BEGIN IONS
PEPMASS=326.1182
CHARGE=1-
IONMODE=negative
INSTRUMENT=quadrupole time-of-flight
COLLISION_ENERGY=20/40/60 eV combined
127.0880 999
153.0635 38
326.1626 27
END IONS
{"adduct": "[M+HCOO]-", "neutral_mass": "281.1198", "formula": "C13H19N3O2S", "groups": "amide; urea; thiophene", "smiles": "c1(C)ccc(CNC(=O)NCC(=O)NCC2CC2)s1", "name": "N-(cyclopropylmethyl)-2-({[(5-methylthiophen-2-yl)methyl]carbamoyl}amino)acetamide"}
